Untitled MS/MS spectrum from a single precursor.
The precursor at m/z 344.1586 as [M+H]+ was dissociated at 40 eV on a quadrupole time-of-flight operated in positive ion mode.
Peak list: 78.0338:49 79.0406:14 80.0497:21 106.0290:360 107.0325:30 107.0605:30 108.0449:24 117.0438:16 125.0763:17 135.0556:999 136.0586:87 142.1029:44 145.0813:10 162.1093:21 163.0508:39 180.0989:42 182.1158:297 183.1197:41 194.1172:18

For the [M+H]+ case the neutral comes to 344.1586 - 1.0073 = 343.1513 Da.
Mass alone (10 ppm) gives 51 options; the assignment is C16H20F3N3O2, error +1.6 ppm, RDBE 7.
Formulas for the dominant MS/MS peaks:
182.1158 C8H15F3N+, loss of C8H6N2O2
142.1029 C8H13FN+, loss of C8H8F2N2O2
135.0556 C7H7N2O+, loss of C9H14F3NO
106.0290 C6H4NO+, loss of C10H17F3N2O
78.0338 C5H4N+, loss of C11H17F3N2O2
Putative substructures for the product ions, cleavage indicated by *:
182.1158 *N1CCC(C(F)(F)F)C(C)(C)C1
135.0556 *CNC(=O)c1cccnc1
106.0290 *C(=O)c1cccnc1
78.0338 *c1cccnc1
The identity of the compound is CC1(C)CN(C(=O)CNC(=O)c2cccnc2)CCC1C(F)(F)F, formula C16H20F3N3O2.
